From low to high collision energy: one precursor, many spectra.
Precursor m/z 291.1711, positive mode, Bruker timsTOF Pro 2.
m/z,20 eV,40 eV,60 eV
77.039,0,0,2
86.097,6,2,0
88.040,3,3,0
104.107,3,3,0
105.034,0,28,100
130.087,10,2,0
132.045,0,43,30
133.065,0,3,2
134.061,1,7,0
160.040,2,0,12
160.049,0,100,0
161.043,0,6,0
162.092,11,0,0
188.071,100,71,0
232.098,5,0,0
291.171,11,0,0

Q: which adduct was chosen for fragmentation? [M+H]+
Which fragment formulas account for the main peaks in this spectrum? 188.071 C11H10NO2+; 162.092 C10H12NO+; 160.040 C9H6NO2+; 132.045 C8H6NO+
What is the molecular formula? C16H22N2O3
Structure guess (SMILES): CCCN(CCO)C(=O)c1cc2ccc(OCC)cc2[nH]1
